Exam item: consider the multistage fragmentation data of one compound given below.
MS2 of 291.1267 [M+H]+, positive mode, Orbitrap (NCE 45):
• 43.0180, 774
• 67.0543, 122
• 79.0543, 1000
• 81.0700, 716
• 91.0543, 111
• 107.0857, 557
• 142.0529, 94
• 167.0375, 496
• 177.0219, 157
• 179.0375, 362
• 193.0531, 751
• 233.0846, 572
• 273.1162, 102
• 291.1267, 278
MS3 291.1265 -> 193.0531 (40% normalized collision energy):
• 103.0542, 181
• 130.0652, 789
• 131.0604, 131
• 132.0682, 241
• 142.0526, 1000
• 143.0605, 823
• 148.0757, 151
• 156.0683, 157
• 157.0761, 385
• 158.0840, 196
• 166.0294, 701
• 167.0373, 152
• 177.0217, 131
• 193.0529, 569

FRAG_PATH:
C16H20ClN2O+ -(C6H10O)-> C10H10ClN2+
formula	C16H19ClN2O
smiles	Cc1c(N2C3CCC2CC(C)(O)C3)ccc(C#N)c1Cl
